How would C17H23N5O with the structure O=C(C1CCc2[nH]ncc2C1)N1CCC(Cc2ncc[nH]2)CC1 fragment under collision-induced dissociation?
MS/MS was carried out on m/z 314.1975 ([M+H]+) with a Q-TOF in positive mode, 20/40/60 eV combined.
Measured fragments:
314.1984; 999 = C17H24N5O+ | 166.1344; 595 = C9H16N3+ | 149.1077; 474 = C9H13N2+ | 121.0764; 673 = C7H9N2+ | 94.0653; 137 = C6H8N+ | 81.0448; 65 = C4H5N2+
